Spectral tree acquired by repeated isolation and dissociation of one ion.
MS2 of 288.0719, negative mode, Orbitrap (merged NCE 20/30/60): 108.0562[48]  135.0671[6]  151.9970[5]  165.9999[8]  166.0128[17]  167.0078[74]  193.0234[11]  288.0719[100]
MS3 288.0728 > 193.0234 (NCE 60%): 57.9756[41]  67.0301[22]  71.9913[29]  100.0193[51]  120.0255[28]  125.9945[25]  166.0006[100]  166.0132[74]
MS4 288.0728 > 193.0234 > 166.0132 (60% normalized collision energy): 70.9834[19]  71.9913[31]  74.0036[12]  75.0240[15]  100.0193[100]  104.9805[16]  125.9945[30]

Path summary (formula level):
C13H11FN5S- -(C4H5N3)-> C9H6FN2S- -(CHN)-> C8H5FNS-
adduct	[M-H]-
formula	C13H12FN5S
smiles	Cc1nc(C2CN(c3nc4cccc(F)c4s3)C2)n[nH]1
